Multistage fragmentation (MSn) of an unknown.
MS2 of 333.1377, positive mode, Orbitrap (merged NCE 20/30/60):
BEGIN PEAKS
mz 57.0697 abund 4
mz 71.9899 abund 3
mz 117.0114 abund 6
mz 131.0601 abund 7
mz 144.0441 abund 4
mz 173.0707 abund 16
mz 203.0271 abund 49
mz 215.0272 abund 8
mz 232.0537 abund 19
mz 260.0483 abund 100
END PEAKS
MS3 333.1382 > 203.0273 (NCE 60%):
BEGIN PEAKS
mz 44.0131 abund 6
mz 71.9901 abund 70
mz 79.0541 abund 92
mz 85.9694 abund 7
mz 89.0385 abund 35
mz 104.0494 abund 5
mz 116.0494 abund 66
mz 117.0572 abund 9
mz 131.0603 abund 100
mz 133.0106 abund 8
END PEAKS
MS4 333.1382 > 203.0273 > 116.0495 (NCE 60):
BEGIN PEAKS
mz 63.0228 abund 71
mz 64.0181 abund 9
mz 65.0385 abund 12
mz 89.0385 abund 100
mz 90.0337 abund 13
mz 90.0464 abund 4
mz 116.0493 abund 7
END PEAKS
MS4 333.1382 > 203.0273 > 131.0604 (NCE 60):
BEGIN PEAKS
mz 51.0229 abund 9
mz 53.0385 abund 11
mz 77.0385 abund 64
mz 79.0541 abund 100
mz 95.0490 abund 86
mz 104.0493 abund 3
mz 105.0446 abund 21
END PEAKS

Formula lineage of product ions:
C16H21N4O2S+ -(C6H14N2O)-> C10H7N2OS+
adduct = [M+H]+
formula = C16H20N4O2S
smiles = CC(C)(C)NC(=O)CSc1nc(=O)c(-c2ccccc2)c(N)[nH]1
